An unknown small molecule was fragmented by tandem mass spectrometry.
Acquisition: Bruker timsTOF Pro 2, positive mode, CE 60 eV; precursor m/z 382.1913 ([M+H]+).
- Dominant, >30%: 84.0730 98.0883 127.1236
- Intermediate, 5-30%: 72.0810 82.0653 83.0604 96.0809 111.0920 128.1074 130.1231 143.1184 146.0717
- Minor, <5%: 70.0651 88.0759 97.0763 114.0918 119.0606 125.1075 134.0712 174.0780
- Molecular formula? C17H27N5O3S
- Annotated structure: CCC1CN(S(=O)(=O)c2cnc3c(c2)c(C)nn3C)CCN1CCOC
